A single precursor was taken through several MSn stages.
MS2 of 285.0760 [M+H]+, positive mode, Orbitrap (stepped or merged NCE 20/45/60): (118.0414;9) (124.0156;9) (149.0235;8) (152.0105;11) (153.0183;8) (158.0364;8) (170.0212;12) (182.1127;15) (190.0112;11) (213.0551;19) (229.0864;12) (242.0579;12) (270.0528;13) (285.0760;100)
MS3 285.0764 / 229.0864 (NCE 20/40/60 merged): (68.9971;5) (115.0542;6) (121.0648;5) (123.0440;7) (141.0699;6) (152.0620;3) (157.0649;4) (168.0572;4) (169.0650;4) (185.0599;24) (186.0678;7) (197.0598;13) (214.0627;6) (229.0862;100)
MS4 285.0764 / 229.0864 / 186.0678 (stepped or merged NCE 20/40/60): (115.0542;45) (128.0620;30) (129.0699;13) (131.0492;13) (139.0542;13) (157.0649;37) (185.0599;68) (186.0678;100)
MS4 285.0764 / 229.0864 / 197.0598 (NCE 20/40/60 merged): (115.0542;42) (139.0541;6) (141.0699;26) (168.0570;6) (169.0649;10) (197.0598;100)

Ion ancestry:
C16H13O5+, minus C2O2 gives C14H13O3+, minus C2H3O gives C12H10O2+
C16H13O5+, minus C2O2 gives C14H13O3+, minus CH4O gives C13H9O2+
{"formula": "C16H12O5", "np_class": "Shikimates and Phenylpropanoids > Isoflavonoids > Isoflavones", "smiles": "Oc1cc(O)cc2occ(-c3ccc(OC)cc3)c(=O)c12", "name": "biochanin A"}
